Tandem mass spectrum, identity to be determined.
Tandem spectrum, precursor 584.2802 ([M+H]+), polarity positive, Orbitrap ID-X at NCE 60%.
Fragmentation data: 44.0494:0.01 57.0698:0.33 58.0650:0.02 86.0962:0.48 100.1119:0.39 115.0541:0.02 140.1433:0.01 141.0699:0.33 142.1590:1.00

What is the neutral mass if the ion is [M+H]+? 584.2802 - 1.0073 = 583.2729 Da.
We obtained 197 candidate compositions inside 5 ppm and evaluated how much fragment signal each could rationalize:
C32H37N7O2S 0.0 ppm, 100%
C33H43Cl2N3O2 -0.5 ppm, 100%
C32H34F5N5 -0.9 ppm, 100%
While C33H43Cl2N3O2 and C32H34F5N5 explain an equal share of the peaks, the assignment goes to C33H43Cl2N3O2 (-0.5 ppm, RDBE 13).
The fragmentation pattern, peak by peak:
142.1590 C9H20N+, loss of C24H24Cl2N2O2
141.0699 C11H9+, loss of C22H35Cl2N3O2
100.1119 C6H14N+, loss of C27H30Cl2N2O2
86.0962 C5H12N+, loss of C28H32Cl2N2O2
57.0698 C4H9+, loss of C29H35Cl2N3O2; butyl cation
Conclusion: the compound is CC(C)CN(CC(=O)N1CCN(CC(OCc2ccc3ccccc3c2)c2ccc(Cl)cc2Cl)CC1)CC(C)C, formula C33H43Cl2N3O2.
